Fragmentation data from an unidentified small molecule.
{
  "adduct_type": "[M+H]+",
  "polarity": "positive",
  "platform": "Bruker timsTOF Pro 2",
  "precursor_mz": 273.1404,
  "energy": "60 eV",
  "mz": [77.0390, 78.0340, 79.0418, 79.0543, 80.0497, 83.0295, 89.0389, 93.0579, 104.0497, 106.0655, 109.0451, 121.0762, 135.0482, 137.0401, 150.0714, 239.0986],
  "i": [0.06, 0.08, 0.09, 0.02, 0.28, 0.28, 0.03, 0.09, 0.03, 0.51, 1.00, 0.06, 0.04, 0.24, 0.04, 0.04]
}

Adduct [M+H]+ -> M = 273.1404 - 1.0073 = 272.1331 Da
Taking C16H17FN2O from the 18 candidates at 10 ppm (+2.3 ppm error, RDBE 9).
Diagnostic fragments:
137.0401 C8H6FO+, loss of C8H12N2
109.0451 C7H6F+, loss of C9H12N2O; fluorobenzyl
106.0655 C7H8N+, loss of C9H10FNO
80.0497 C5H6N+, loss of C11H12FNO
79.0418 C5H5N+, loss of C11H13FNO
78.0340 C5H4N+, loss of C11H14FNO
77.0390 C6H5+, loss of C10H13FN2O; phenyl
The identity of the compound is C(C)(c1cccnc1)N(C)C(=O)c1ccc(F)c(C)c1, formula C16H17FN2O.
